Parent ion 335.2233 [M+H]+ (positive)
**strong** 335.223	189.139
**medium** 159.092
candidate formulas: C21H26N4 (+0.8 ppm), C8H25F3N10O (-1.4 ppm), C17H31FO5 (+1.4 ppm), C18H27FN4O (-2.6 ppm), C20H30O4 (+4.8 ppm); 10 CHNOPSFCl formulas within 5 ppm
formula: C21H26N4
groups: tertiary amine, benzene ring, piperazine, imidazole
smiles: CCn1c(CN2CCN(Cc3ccccc3)CC2)nc2ccccc21
instrument: Orbitrap ID-X
collision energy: 20% (normalized)
